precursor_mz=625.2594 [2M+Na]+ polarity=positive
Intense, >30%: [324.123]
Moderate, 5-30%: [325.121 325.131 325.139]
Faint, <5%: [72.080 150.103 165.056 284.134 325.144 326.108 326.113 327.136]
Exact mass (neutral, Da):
301.1348
Which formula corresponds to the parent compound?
C14H23NO4S
Which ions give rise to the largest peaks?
150.103 C10H14O+
SMILES:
CCOc1cc(S(=O)(=O)NC(CC)CO)c(C)cc1C
What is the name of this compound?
5-ethoxy-N-(1-hydroxybutan-2-yl)-2,4-dimethylbenzene-1-sulfonamide
Instrument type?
Bruker timsTOF Pro 2
CE:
60 eV
Collision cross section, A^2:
256.2
